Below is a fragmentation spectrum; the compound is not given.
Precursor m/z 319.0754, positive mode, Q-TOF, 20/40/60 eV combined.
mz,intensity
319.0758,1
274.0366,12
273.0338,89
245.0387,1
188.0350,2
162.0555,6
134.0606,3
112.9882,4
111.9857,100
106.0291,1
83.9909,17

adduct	[M+H]+
formula	C15H14N2O4S
smiles	CCOC(=O)c1ccc2c(c1)N(C(=O)c1cscn1)CCO2
name	ethyl 4-(1,3-thiazole-4-carbonyl)-3,4-dihydro-2H-1,4-benzoxazine-6-carboxylate
